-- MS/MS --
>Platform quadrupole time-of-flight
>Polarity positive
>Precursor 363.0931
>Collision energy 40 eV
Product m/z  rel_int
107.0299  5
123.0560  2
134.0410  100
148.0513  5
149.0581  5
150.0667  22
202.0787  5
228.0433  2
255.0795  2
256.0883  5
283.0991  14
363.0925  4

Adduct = [M+H]+
Neutral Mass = 362.0849
Formula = C16H15FN4O3S
Smiles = CS(=O)(=O)N1CCc2c(ncn(Cc3cc(F)ccc3C#N)c2=O)C1
